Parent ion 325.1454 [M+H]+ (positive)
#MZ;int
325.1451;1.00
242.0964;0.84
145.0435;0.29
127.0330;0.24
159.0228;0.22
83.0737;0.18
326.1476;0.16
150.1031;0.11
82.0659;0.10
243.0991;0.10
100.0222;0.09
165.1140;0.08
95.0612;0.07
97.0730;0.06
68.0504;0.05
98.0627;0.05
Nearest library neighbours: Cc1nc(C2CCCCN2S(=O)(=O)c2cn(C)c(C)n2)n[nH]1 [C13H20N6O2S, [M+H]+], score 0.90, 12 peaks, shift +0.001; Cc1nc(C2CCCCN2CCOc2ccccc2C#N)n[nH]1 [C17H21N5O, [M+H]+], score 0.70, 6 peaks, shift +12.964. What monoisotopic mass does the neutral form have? 324.1368. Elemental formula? C13H20N6O2S. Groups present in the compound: sulfonamide, piperidine, imidazole. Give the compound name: 1-[(1-ethyl-1H-imidazol-4-yl)sulfonyl]-2-(5-methyl-1H-1,2,4-triazol-3-yl)piperidine. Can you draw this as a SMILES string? CCn1cnc(S(=O)(=O)N2CCCCC2c2n[nH]c(C)n2)c1. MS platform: Bruker timsTOF Pro 2. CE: 20/40/60 eV combined.
